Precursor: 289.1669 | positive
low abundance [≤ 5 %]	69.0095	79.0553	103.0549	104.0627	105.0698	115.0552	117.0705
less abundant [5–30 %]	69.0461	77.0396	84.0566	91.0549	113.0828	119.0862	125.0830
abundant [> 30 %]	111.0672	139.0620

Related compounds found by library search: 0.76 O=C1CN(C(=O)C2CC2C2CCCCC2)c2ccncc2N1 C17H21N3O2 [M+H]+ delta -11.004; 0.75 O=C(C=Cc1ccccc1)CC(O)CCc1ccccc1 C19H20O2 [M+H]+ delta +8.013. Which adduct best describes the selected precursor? [M+H]+. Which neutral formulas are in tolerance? C8H20N10S (+1.1 ppm), C7H22ClFN8O (+2.5 ppm), C15H20N4O2 (+3.5 ppm), C15H28OS2 (+5.1 ppm); 17 CHNOPSFCl formulas within 10 ppm. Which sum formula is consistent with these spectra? C15H20N4O2. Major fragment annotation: 139.0620 C5H7N4O+, 125.0830 C5H9N4+, 113.0828 C4H9N4+, 111.0672 C4H7N4+, 91.0549 C7H7+. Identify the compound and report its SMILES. Cc1cc(C)c(OCC(=O)Nc2nc(C)nn2C)c(C)c1. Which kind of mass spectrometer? Bruker timsTOF Pro 2. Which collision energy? 60 eV. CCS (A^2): 173.3.
